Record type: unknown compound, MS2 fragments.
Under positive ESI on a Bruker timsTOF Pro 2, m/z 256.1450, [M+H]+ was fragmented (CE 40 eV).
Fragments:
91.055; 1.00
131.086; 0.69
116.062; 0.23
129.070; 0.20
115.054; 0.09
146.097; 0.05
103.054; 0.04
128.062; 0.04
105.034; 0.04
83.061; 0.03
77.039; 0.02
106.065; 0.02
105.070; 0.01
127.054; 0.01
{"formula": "C15H17N3O", "name": "3-cyclopropyl-5-(2-phenylpyrrolidin-1-yl)-1,2,4-oxadiazole", "smiles": "c1(C2CCCN2c2nc(C3CC3)no2)ccccc1"}
